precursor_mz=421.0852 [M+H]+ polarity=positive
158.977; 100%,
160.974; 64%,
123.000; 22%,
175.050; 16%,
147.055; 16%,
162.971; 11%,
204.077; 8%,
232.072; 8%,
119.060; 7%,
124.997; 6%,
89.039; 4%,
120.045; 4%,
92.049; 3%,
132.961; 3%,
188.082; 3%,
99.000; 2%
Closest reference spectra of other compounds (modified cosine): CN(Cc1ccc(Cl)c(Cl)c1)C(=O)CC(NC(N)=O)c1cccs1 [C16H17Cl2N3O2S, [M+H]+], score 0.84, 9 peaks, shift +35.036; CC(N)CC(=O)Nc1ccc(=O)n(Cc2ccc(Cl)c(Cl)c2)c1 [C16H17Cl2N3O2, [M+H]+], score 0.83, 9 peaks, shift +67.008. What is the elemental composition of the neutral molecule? C19H18Cl2N4O3. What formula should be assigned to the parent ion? C19H19Cl2N4O3+. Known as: N-[(2,3-dichlorophenyl)methyl]-N,1,3,5-tetramethyl-2,4-dioxo-1H,2H,3H,4H-pyrido[2,3-d]pyrimidine-6-carboxamide. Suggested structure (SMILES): Cc1c(C(=O)N(C)Cc2cccc(Cl)c2Cl)cnc2c1c(=O)n(C)c(=O)n2C. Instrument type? Bruker timsTOF Pro 2. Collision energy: 60 eV. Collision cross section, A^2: 192.8.
